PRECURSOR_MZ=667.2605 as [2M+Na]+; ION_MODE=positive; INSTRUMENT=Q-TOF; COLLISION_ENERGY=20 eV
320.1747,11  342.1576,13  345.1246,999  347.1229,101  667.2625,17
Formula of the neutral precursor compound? C16H22N2O3S.
